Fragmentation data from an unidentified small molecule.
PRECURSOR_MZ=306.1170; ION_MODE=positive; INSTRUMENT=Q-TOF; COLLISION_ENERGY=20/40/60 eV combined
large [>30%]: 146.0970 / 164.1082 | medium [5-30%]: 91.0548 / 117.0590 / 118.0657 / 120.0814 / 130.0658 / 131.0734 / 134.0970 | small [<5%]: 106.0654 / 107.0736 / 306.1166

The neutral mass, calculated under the [M+H]+ assumption, is 306.1170 - 1.0073 = 305.1097 Da.
Mass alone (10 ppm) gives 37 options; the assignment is C16H19NO3S, error +3.8 ppm, RDBE 8.
Subformula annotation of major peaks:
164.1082 C10H14NO+, loss of C6H6O2S
146.0970 C10H12N+, loss of C6H8O3S
131.0734 C9H9N+, loss of C7H11O3S
130.0658 C9H8N+, loss of C7H12O3S
118.0657 C8H8N+, loss of C8H12O3S
Bond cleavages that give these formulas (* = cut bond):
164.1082 *Cc1ccccc1NCCCO
146.0970 *CCCNc1ccccc1C*
Structure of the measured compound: 3-({2-[(benzenesulfonyl)methyl]phenyl}amino)propan-1-ol, C16H19NO3S, O=S(=O)(Cc1ccccc1NCCCO)c1ccccc1.
Heads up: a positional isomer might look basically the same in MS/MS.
